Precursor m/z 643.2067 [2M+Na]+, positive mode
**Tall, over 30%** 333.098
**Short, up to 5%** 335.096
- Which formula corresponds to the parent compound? C15H19ClN2O3
- Hydrogen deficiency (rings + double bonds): 7
- Instrument: Bruker timsTOF Pro 2
- CE: 20/40/60 eV combined
- Collision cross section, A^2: 236.2
